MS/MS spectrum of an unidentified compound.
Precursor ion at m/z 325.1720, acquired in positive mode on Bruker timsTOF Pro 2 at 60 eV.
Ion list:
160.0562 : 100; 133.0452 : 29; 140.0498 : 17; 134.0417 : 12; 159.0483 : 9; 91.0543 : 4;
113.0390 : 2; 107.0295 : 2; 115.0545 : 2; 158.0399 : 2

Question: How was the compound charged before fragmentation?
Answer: [M+H]+
Question: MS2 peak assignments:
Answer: 160.0562 C10H7FN+, 159.0483 C10H6FN+, 140.0498 C10H6N+, 91.0543 C7H7+
Question: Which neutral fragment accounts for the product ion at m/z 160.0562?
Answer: C10H15NO
Question: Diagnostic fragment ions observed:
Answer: 91.0543 = benzyl/tropylium
Question: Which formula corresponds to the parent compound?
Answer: C20H21FN2O
Question: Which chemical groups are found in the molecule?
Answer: alcohol, tertiary amine, benzene ring, pyridine, aryl fluoride
Question: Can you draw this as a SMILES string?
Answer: CN(Cc1cc(F)cc2cccnc12)CC(O)Cc1ccccc1
